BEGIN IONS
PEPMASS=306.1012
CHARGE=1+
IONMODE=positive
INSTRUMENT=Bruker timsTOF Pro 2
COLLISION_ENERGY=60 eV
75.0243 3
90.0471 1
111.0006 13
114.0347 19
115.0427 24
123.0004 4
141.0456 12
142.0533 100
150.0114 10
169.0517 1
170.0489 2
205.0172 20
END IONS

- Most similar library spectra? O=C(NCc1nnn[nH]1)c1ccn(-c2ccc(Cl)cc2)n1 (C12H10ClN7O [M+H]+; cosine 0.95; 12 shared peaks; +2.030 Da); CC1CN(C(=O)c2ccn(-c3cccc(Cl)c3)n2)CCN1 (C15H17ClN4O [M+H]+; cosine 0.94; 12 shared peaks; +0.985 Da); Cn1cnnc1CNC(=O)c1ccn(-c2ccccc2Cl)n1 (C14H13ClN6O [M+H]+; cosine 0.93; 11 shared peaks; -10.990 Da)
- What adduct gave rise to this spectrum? [M+H]+
- Chemical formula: C15H16ClN3O2
- formula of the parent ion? C15H17ClN3O2+
- Which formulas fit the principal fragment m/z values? 205.0172 C10H6ClN2O+, 142.0533 C9H6N2+, 141.0456 C9H5N2+, 111.0006 C6H4Cl+, 75.0243 C6H3+
- Enter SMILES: c1cc(Cl)ccc1-n1ccc(C(=O)NC2(COC)CC2)n1
